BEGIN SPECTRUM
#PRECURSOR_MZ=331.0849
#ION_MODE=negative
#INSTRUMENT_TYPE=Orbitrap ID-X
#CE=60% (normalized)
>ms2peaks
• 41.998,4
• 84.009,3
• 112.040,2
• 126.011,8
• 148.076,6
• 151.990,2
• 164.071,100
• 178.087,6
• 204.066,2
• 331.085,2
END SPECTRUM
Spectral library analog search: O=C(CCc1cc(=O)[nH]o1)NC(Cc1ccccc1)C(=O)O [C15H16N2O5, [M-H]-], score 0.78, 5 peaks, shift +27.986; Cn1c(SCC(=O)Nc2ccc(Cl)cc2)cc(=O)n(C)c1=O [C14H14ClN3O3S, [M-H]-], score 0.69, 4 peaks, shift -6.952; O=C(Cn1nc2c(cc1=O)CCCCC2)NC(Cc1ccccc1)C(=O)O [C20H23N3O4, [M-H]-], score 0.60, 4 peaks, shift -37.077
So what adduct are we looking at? [M-H]-
Molecular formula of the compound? C17H17ClN2O3
Do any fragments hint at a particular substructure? 41.998 = cyanate
Which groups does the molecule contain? amide, imide, benzene ring, aryl chloride
SMILES: O=C(CN1C(=O)C2C3CCC(C3)C2C1=O)Nc1cccc(Cl)c1
